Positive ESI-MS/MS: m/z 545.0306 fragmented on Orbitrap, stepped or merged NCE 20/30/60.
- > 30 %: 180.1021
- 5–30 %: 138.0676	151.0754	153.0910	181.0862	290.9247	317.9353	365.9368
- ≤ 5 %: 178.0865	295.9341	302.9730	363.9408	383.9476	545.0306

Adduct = [M+H]+
Candidate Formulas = C23H17Cl2F3N2O4S (-0.9 ppm), C14H19ClF2N2O14S (+3.6 ppm), C29H8F4O7 (+5.0 ppm); 391 CHNOPSFCl formulas within 5 ppm
Formula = C23H17Cl2F3N2O4S
Rdbe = 14
Smiles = COc1cc2c(cc1OC)CN(C(=O)c1c(Sc3c(Cl)cccc3Cl)cc(C(F)(F)F)[nH]c1=O)C2
